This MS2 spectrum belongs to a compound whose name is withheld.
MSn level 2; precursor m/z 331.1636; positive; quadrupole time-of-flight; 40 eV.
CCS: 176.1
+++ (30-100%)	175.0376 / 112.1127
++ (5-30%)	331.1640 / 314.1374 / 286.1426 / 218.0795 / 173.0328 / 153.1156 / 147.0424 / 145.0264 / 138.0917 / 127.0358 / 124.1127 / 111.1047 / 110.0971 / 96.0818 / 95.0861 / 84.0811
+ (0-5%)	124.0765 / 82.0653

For [M+H]+ the neutral molecule weighs 331.1636 - 1.0073 = 330.1563.
Entry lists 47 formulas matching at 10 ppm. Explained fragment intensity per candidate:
C11H27FN4O2S2 +1.1 ppm, 61%
C11H27N2O7P +2.2 ppm, 76%
C16H21F3N2O2 +2.5 ppm, 92%
C14H18N8O2 +3.2 ppm, 59%
In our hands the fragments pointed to C16H21F3N2O2: +2.5 ppm, RDBE 6.
Main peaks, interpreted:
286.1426 C15H19F3NO+, loss of formamide (or NH3 + CO) (CH3NO)
218.0795 C10H11F3NO+, loss of C6H11NO
175.0376 C8H6F3O+, loss of C8H16N2O
145.0264 C7H4F3+, loss of C9H18N2O2
138.0917 C8H12NO+, loss of C8H10F3NO
112.1127 C7H14N+, loss of C9H8F3NO2
96.0818 C6H10N+, loss of C10H12F3NO2
Solution: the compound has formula C16H21F3N2O2 and SMILES CC(N)C1CCCN(C(=O)COc2cccc(C(F)(F)F)c2)C1.
A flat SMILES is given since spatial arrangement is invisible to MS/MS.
